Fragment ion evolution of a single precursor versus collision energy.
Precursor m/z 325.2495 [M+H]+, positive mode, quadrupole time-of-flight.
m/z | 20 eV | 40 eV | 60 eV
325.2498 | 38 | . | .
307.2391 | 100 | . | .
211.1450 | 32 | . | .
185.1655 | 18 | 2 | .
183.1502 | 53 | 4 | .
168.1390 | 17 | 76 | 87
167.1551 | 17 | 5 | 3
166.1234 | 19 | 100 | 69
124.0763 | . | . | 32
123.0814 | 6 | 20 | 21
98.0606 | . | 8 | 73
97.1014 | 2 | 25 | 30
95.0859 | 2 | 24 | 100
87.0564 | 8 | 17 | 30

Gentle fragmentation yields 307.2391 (C18H31N2O2+) as the main ion, while stronger fragmentation makes 95.0859 (C7H11+) the main ion.
Q: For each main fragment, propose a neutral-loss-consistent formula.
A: 307.2391 C18H31N2O2+; 211.1450 C11H19N2O2+; 185.1655 C10H21N2O+; 183.1502 C10H19N2O+; 168.1390 C10H18NO+; 167.1551 C10H19N2+; 166.1234 C10H16NO+; 124.0763 C7H10NO+
Q: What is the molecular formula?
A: C18H32N2O3
Q: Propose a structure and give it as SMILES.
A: CC1CCC(O)(C(=O)NCCNC(=O)CC2CCCCC2)CC1
